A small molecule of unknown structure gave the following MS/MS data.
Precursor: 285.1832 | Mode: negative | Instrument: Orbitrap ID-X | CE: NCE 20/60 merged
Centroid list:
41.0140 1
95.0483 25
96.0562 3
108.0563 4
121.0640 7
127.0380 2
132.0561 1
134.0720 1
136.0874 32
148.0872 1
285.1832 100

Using [M-H]-, the arithmetic 285.1832 + 1.0073 gives 286.1905 Da for M.
Within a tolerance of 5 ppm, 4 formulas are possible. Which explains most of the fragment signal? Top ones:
C15H22N6 -0.4 ppm, 98%
C14H26N2O4 +4.3 ppm, 2%
C12H23FN6O -4.4 ppm, 96%
Coverage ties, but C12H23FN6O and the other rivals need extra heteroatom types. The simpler C15H22N6 is right (-0.4 ppm; RDBE 8).
Explaining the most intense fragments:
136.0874 C7H10N3-, loss of C8H11N3
121.0640 C6H7N3-, loss of C9H14N3
108.0563 C5H6N3-, loss of C10H15N3
95.0483 C4H5N3-, loss of C11H16N3
Possible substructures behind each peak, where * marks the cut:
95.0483 *C(*)c1n[nH]c(C)n1
Assigned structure Cc1nc(C2CCCN(c3cc(C(C)C)ncn3)C2)n[nH]1; molecular formula C15H22N6.
